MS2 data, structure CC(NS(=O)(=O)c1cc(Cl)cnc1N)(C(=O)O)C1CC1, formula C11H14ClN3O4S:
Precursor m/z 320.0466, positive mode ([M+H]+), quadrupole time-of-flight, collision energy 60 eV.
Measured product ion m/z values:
| m/z | rel. int. | ion |
|---|---|---|
| 72.985 | 163 |  |
| 91.030 | 33 | C5H3N2+ |
| 92.038 | 448 | C5H4N2+ |
| 99.995 | 866 |  |
| 115.006 | 87 |  |
| 127.006 | 999 |  |
